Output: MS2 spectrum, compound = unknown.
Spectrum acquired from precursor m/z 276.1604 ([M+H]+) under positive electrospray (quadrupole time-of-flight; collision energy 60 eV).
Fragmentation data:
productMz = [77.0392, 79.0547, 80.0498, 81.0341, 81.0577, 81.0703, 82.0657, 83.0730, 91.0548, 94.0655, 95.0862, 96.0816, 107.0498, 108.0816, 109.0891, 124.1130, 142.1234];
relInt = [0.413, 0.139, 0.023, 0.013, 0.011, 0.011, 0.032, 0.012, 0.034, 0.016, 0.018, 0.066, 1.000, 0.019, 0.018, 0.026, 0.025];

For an [M+H]+ ion, the uncharged species has mass 276.1604 - 1.0073 = 275.1531 Da.
Formula: C16H21NO3, +3.6 ppm, RDBE 7 (one of 11 candidates at 10 ppm).
Major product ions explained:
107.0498 C7H7O+, loss of C9H15NO2
96.0816 C6H10N+, loss of C10H12O3
91.0548 C7H7+, loss of C9H15NO3; benzyl/tropylium
82.0657 C5H8N+, loss of C11H14O3
79.0547 C6H7+, loss of C10H15NO3
77.0392 C6H5+, loss of C10H17NO3; phenyl
Substructures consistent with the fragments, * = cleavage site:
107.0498 *Cc1cccc(O)c1
91.0548 *Cc1cccc(*)c1
79.0547 *c1cccc(*)c1
77.0392 *c1cccc(*)c1
These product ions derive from O=C(Cc1cccc(O)c1)N1CCC2(CCCOC2)C1, molecular formula C16H21NO3.
This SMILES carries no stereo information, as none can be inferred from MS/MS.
